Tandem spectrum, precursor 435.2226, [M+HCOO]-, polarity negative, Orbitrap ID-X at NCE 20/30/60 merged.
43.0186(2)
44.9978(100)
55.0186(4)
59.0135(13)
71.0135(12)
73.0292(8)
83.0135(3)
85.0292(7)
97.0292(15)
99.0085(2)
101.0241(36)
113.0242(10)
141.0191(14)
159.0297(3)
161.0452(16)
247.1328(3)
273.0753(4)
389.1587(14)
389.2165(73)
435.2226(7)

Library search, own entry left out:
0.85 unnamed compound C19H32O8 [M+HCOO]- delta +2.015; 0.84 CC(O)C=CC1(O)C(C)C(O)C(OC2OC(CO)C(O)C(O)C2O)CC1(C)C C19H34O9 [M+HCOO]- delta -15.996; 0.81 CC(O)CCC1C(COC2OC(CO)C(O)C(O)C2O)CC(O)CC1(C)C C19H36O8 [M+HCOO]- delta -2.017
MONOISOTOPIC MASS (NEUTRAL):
390.2254
What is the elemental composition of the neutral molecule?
C19H34O8
Peaks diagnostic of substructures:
113.0242 = hexuronic-acid or hexose ring fragment; 59.0135 = acetate or sugar cross-ring ion
Structure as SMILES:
CC(O)C=CC1C(C)C(OC2OC(CO)C(O)C(O)C2O)C(O)CC1(C)C
